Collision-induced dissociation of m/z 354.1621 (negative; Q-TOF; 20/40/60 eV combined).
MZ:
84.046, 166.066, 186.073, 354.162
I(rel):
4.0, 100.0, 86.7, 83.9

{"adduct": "[M-H]-", "neutral_mass": "355.1696", "formula": "C20H22FN3O2", "groups": "amide, lactam, benzene ring, pyridine, aryl fluoride", "smiles": "c1c(C2CC2)nc2ccc(F)cc2c1C(=O)NC(C)CN1CCCC1=O"}
